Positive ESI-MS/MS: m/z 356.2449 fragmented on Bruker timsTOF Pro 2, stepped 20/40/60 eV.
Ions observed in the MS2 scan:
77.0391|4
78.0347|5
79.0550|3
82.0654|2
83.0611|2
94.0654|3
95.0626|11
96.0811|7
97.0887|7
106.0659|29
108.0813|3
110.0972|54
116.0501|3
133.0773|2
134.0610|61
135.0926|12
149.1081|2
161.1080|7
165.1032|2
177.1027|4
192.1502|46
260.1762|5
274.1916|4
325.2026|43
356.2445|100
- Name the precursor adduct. [M+H]+
- Formula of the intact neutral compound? C20H29N5O
- Identify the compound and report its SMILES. C(C1CCCN(C)C1c1ccnn1C)N(C)C(=O)c1ccncc1CC
- Assigned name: 3-ethyl-N-methyl-N-{[(2R,3S)-1-methyl-2-(1-methyl-1H-pyrazol-5-yl)piperidin-3-yl]methyl}pyridine-4-carboxamide
